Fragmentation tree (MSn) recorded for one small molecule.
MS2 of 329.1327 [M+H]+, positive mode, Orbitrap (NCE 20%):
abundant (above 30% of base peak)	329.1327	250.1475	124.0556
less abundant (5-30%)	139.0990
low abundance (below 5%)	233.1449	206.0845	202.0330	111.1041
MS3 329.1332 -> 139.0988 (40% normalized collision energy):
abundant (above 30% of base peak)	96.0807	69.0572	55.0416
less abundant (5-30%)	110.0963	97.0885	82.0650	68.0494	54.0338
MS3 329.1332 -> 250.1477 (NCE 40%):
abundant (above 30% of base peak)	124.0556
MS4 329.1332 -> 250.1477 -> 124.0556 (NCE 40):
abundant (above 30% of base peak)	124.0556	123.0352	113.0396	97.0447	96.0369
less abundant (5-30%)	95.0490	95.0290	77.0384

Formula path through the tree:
C15H22FN2O3S+ -(C7H9FNO2S)-> C8H13NO+
C15H22FN2O3S+ -(CH3O2S)-> C14H19FN2O+ -(C7H12NO)-> C7H7FN+
{"formula": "C15H21FN2O3S", "smiles": "CC1CCN(C(=O)CN(c2cccc(F)c2)S(C)(=O)=O)CC1"}
